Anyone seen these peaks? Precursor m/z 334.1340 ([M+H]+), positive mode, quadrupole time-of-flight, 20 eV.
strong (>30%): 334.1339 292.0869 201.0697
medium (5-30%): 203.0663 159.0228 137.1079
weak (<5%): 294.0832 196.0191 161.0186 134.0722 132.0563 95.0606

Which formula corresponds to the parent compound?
C15H19N5O2S
What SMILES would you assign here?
Cc1nn(C(C)C)c(C)c1S(=O)(=O)N(C)c1cc(C#N)ccn1
Identify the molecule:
N-(4-cyanopyridin-2-yl)-N,3,5-trimethyl-1-(propan-2-yl)-1H-pyrazole-4-sulfonamide
